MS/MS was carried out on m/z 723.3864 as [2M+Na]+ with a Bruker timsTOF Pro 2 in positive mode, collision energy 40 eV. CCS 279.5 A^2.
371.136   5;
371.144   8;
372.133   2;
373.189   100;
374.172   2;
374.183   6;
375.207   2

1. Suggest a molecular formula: C22H26N2O2
2. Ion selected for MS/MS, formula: C44H52N4NaO4+
3. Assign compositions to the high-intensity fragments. 373.189 C22H26N2NaO2+
